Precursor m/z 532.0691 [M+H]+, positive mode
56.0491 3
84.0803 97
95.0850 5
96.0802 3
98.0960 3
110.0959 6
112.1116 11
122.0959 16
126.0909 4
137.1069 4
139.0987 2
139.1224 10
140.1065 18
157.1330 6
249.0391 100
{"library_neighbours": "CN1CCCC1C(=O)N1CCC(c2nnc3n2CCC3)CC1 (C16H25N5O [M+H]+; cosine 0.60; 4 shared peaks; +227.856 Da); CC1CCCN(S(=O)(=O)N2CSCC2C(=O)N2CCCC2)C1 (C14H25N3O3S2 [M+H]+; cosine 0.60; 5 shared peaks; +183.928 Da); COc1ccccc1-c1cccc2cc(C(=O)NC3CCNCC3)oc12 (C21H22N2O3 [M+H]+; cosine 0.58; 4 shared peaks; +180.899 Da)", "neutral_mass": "531.0631", "formula": "C21H21F3IN3O2", "class": "Benzenoids > Benzene and substituted derivatives > Benzoic acids and derivatives", "smiles": "O=C(c1ccc(F)c(F)c1Nc1ccc(I)cc1F)N1CC(O)(C2CCCCN2)C1", "name": "Cobimetinib", "instrument": "Orbitrap ID-X", "collision_energy": "NCE 30"}
